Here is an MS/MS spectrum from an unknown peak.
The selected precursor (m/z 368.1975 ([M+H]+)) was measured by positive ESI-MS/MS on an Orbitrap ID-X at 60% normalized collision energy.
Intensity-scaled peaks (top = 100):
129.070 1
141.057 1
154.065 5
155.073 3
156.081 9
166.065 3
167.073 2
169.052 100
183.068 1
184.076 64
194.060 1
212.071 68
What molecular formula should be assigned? C21H25N3O3. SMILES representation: n1ccccc1-c1cc(C(=O)N2CCC(N(C)C(C)=O)CC2)ccc1OC.
